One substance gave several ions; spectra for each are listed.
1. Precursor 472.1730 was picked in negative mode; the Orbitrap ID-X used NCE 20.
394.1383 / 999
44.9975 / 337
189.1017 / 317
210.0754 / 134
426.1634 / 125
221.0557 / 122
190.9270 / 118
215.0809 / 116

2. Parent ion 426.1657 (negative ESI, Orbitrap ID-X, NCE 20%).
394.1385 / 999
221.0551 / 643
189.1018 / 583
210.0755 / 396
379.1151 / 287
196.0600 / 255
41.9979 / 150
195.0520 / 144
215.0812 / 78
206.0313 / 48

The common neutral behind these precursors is 427.1748 from 472.1730 as [M+HCOO]-; 427.1730 from 426.1657 as [M-H]-.
formula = C22H25N3O6
fragments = from the [M-H]- precursor, 394.1385 C21H20N3O5-; 221.0551 C10H9N2O4-; 210.0755 C10H12NO4-; 196.0600 C9H10NO4-; 189.1018 C11H13N2O-
class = Benzoic acids and derivatives
smiles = COC(=O)c1cc(OC)c(OC)cc1NC(=O)NCCc1c[nH]c2ccc(OC)cc12
